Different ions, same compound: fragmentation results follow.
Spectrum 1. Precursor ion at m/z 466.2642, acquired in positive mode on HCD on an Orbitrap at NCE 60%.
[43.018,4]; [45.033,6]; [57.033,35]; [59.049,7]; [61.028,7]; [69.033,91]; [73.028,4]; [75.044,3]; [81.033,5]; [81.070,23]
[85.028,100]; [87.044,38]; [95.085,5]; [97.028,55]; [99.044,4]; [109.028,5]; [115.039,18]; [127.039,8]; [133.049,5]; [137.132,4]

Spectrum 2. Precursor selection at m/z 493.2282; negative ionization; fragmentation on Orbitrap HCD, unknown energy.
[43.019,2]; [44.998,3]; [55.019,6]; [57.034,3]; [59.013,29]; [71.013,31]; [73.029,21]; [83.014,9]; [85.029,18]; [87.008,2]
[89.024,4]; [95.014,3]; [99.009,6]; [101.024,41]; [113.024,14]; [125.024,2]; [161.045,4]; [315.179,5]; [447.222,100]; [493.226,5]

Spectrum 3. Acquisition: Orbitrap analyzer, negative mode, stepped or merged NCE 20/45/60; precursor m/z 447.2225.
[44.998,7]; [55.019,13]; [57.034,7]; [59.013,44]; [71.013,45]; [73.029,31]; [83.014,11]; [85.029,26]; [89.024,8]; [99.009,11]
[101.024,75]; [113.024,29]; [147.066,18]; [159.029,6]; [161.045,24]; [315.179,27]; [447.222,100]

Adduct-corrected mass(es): 448.2304 from 466.2642 as [M+NH4]+; 448.2300 from 493.2282 as [M+HCOO]-; 448.2298 from 447.2225 as [M-H]-.
What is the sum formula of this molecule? C21H36O10
Exercise: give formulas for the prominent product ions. from the [M+HCOO]- precursor, 447.222 C21H35O10-, 101.024 C4H5O3-, 73.029 C3H5O2-, 71.013 C3H3O2-, 59.013 C2H3O2-
Annotated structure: CC1(C)C2CCC(COC3OC(COC4OCC(O)(CO)C4O)C(O)C(O)C3O)C1C2
